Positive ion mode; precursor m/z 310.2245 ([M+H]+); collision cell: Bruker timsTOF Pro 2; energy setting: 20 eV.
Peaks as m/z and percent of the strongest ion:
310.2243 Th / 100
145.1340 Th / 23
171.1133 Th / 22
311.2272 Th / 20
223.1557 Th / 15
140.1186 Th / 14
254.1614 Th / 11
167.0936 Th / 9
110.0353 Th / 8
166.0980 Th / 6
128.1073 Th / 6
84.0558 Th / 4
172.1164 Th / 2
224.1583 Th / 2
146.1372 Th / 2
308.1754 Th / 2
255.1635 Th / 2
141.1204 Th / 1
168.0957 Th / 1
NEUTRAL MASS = 309.2165
PRECURSOR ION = C15H28N5O2+
FRAGMENTS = 223.1557 C11H19N4O+; 171.1133 C8H15N2O2+; 145.1340 C7H17N2O+
NEUTRAL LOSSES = C4H9NO (morpholine) to 223.1557
FORMULA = C15H27N5O2
RDBE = 5
GROUPS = tertiary amine, urea, morpholine, pyrazole
SMILES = CC(CN1CCOCC1)NC(=O)Nc1ccnn1C(C)(C)C
